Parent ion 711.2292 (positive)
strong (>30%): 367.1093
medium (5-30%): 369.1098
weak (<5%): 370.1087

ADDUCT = [2M+Na]+
FORMULA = C18H20N2O3S
PRECURSOR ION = C36H40N4NaO6S2+
INSTRUMENT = Bruker timsTOF Pro 2
COLLISION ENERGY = 60 eV
CCS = 258.5
